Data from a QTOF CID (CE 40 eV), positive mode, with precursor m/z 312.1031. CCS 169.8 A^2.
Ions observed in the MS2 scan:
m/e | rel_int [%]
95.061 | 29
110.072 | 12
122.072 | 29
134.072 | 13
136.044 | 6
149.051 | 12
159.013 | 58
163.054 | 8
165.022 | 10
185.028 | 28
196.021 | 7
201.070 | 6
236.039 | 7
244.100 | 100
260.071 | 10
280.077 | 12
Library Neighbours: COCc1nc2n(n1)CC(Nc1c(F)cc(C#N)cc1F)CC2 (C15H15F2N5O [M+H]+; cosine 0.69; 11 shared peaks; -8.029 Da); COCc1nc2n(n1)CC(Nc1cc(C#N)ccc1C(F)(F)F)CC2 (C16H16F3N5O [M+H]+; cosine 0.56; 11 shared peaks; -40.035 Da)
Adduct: [M+H]+
Neutral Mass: 311.0949
Candidate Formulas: C14H13N7S (+1.6 ppm), C13H15ClFN5O (+2.9 ppm), C11H19FNO6P (+7.8 ppm); 46 CHNOPSFCl formulas within 10 ppm
Formula: C13H15ClFN5O
Neutral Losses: CH4O (methanol) to 280.077
Name: 3-chloro-5-fluoro-N-[2-(methoxymethyl)-5H,6H,7H,8H-[1,2,4]triazolo[1,5-a]pyridin-6-yl]pyridin-4-amine
Smiles: COCc1nc2n(n1)CC(Nc1c(F)cncc1Cl)CC2
